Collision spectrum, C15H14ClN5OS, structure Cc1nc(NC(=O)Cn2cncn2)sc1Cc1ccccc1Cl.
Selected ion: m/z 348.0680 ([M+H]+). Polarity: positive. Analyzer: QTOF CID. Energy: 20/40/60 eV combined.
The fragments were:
mz, Abund, ion
348.069, 100, C15H15ClN5OS+
125.016, 84, C7H6Cl+
279.037, 81, C13H12ClN2OS+
251.041, 76, C12H12ClN2S+
239.041, 64, C11H12ClN2S+
224.030, 25, C11H11ClNS+
265.021, 14, C12H10ClN2OS+
110.035, 14, C4H4N3O+
249.025, 11, C12H10ClN2S+
128.063, 8, 
148.034, 7, 
147.027, 7, 
82.040, 7, C3H4N3+
129.070, 7, 
